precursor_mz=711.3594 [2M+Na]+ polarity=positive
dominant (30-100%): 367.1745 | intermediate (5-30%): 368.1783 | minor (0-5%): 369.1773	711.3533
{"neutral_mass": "344.1848", "formula": "C18H24N4O3", "rdbe": "9", "instrument": "Bruker timsTOF Pro 2", "collision_energy": "20 eV", "ccs": "277.9"}
